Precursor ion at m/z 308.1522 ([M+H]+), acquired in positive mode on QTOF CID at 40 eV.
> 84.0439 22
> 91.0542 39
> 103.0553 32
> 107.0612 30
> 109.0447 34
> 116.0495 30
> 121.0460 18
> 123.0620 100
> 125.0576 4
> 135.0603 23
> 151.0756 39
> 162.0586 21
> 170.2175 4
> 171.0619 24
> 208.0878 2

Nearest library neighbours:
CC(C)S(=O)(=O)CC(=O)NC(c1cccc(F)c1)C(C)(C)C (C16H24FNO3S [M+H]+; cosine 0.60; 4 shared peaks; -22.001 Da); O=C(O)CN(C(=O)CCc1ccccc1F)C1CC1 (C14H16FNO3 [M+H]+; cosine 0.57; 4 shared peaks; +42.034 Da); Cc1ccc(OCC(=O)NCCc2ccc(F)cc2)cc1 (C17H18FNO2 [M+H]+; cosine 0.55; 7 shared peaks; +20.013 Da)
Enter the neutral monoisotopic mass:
307.1445
Formula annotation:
C14H18FN5O2
What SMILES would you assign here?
Cc1nnnn1C(Cc1ccc(F)cc1)C(=O)NCCCO
